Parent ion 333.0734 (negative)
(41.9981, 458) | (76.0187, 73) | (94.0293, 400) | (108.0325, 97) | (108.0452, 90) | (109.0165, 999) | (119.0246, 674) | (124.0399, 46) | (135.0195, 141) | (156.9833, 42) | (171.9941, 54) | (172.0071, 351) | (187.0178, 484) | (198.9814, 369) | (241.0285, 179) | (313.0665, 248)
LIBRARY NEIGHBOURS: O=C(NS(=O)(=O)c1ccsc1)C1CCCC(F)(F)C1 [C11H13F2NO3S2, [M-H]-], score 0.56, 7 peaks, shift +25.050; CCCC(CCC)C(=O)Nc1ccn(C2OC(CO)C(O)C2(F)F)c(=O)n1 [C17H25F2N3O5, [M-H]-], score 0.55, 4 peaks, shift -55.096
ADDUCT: [M-H]-
NEUTRAL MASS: 334.0799
FORMULA: C13H16F2N2O4S
FRAGMENTS: 313.0665 C13H14FN2O4S-; 241.0285 C9H9N2O4S-; 198.9814 C6H3N2O4S-; 187.0178 C6H7N2O3S-; 172.0071 C6H6NO3S-; 108.0452 C6H6NO-; 94.0293 C5H4NO-; 41.9981 CNO-
SMILES: COc1ccc(S(=O)(=O)NC(=O)C2CCC(F)(F)CC2)cn1
INSTRUMENT: Orbitrap ID-X
COLLISION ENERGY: 60% (normalized)
